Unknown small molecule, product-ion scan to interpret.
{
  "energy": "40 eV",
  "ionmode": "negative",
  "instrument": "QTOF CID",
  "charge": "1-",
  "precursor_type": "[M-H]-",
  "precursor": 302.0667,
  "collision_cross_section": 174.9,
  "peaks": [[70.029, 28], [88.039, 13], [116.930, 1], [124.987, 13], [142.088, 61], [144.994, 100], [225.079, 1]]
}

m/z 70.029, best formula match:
C3H4NO-
Loss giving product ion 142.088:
C6H2F2OS
Molecular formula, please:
C13H15F2NO3S
What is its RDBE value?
6
Translate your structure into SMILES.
CN(CCC(=O)O)C(=O)CCSc1cc(F)ccc1F
Can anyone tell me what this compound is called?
3-{3-[(2,5-difluorophenyl)sulfanyl]-N-methylpropanamido}propanoic acid
